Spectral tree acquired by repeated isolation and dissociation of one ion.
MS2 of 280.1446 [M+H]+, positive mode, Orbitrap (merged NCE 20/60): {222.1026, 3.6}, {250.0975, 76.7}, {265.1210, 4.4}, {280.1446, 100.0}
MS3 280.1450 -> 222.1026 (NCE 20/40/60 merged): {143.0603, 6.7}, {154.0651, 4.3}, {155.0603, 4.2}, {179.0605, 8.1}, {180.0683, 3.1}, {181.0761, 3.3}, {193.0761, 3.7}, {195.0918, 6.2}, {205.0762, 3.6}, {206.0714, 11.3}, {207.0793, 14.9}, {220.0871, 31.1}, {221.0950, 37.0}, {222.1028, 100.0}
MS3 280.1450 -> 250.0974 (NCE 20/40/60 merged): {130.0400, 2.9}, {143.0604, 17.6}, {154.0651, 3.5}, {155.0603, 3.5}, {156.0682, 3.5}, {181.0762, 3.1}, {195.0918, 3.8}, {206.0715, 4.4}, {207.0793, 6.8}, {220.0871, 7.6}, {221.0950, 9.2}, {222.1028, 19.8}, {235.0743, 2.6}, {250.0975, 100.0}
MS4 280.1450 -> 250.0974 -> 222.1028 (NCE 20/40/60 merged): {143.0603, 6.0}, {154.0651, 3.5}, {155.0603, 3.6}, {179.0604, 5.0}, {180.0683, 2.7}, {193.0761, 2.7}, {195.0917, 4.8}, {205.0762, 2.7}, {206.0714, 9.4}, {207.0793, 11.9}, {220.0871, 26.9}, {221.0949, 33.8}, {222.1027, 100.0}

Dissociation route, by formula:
C17H18N3O+ -(C3H6O)-> C14H12N3+
C17H18N3O+ -(C2H6)-> C15H12N3O+ -(CO)-> C14H12N3+
1. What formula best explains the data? C17H17N3O
2. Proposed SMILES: COc1ccc(N(C)c2nc(C)nc3ccccc23)cc1
3. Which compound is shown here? Verubulin
